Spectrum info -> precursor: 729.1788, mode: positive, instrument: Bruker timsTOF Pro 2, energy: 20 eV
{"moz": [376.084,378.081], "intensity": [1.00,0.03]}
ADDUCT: [2M+Na]+
FORMULA: C16H17ClFN3O3
